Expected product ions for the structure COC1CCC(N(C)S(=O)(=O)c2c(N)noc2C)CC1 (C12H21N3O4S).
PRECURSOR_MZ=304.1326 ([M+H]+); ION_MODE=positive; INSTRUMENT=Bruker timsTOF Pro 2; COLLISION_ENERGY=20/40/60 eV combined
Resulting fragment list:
192.0442	100	C5H10N3O3S+
81.0709	64	C6H9+
79.0554	17	C6H7+
161.0025	16	C4H5N2O3S+
113.0971	6	C7H13O+
272.1057	4	C11H18N3O3S+
77.0402	3	C6H5+
111.1050	3	C7H13N+
96.0819	2	C6H10N+
82.0665	2	C5H8N+
110.0971	2	C7H12N+
